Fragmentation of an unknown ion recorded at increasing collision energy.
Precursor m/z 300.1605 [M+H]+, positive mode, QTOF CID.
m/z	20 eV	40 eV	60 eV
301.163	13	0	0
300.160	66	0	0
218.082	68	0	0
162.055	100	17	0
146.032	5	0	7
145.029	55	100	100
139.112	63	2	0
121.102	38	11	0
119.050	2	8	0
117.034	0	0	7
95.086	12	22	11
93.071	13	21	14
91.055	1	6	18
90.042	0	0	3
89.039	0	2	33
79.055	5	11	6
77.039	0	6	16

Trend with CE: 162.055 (C9H8NO2+) dominant early, 145.029 (C9H5O2+) dominant late.
{"fragments": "218.082 C12H12NO3+, 162.055 C9H8NO2+, 145.029 C9H5O2+, 139.112 C9H15O+, 121.102 C9H13+, 95.086 C7H11+, 93.071 C7H9+, 91.055 C7H7+", "formula": "C18H21NO3", "smiles": "O=C(NC1CCOC2(CCCC2)C1)c1coc2ccccc12"}
